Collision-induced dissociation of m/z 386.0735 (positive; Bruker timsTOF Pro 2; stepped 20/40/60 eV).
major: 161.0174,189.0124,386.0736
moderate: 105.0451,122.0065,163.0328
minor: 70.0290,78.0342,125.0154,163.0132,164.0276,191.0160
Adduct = [M+H]+
Formula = C19H16ClN3O2S
Smiles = O=C(c1cnc(-c2ccccn2)s1)N1CCOC(c2ccccc2Cl)C1
